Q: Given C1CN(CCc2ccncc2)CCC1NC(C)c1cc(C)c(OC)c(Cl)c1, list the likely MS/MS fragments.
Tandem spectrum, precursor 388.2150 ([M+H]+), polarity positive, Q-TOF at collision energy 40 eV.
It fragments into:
Major, >30%: m/z 135.092	183.058
Moderate, 5-30%: m/z 106.066	388.217
Minor, <5%: m/z 70.066	117.070	148.089
